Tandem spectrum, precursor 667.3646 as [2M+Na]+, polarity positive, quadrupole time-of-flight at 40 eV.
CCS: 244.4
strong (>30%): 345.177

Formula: C15H25F3N2O2
